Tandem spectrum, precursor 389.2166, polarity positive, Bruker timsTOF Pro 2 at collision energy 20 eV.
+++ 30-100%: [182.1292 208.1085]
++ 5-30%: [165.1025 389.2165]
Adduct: [M+H]+
Neutral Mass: 388.2086
Formula: C18H27F3N4O2
Smiles: CCc1n[nH]c(=O)c(CNC(=O)NC(C2CCCCC2)C(F)(F)F)c1CC
Name: 1-(1-cyclohexyl-2,2,2-trifluoroethyl)-3-[(5,6-diethyl-3-oxo-2,3-dihydropyridazin-4-yl)methyl]urea
